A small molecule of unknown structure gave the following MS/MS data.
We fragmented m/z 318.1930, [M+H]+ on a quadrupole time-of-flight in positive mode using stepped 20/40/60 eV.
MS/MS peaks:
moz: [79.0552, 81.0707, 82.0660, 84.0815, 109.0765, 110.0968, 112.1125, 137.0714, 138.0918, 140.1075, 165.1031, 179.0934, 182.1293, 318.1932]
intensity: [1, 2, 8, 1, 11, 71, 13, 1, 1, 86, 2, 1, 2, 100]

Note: [M+H]+ assumed; M = 318.1930 - 1.0073 = 317.1857 Da.
Entry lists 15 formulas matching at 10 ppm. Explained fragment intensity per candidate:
C16H23N5O2 +1.7 ppm, 95%
C13H24FN5O3 -1.9 ppm, 94%
C14H28N3O3P -3.5 ppm, 95%
C15H28ClN3O2 -4.0 ppm, 92%
C13H27N5O2S -8.9 ppm, 94%
Parsimony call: C16H23N5O2 (+1.7 ppm, RDBE 8) beats C14H28N3O3P, which covers the fragments equally but needs more heteroatom kinds.
Can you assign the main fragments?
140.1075 C8H14NO+, loss of C8H10N4O
112.1125 C7H14N+, loss of C9H10N4O2
110.0968 C7H12N+, loss of C9H12N4O2
109.0765 C6H9N2+, loss of C10H15N3O2
82.0660 C5H8N+, loss of C11H16N4O2
Bond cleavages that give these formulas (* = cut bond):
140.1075 *C1CN2CCCCC2CO1
112.1125 *CC1CCCCN1C*
110.0968 *CC1CCCCN1C*
109.0765 *Cn1nc(C)cc1C
Note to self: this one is c1(C2CN3CCCCC3CO2)noc(Cn2nc(C)cc2C)n1, C16H23N5O2.
